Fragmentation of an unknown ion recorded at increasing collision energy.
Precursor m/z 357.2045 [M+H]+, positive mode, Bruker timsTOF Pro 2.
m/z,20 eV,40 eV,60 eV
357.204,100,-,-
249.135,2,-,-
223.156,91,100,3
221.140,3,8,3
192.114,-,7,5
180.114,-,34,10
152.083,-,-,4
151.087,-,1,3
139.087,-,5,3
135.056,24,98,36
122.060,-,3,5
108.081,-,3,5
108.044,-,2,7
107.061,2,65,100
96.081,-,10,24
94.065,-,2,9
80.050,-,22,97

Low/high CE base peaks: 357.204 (C18H25N6O2+) / 107.061 (C6H7N2+).
Fragments	223.156 C11H19N4O+; 180.114 C9H14N3O+; 135.056 C7H7N2O+; 107.061 C6H7N2+; 96.081 C6H10N+
Formula	C18H24N6O2
Smiles	N1(C(=O)c2c[nH]nc2C2CC2)CC2CN(C)CCC2(c2nc(C)no2)C1
